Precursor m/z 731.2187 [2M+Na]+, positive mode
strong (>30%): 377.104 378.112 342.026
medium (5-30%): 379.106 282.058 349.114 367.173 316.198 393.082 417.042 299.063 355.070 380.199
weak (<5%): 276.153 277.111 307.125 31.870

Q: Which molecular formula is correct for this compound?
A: C17H20ClFN2O3
Q: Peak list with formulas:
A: 277.111 C16H15FN2Na+
Q: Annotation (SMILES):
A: N1(C(=O)CCC(=O)NC2CC2c2c(F)cccc2Cl)CCOCC1
Q: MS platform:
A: Bruker timsTOF Pro 2
Q: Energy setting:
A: stepped 20/40/60 eV
Q: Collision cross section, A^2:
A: 250.6
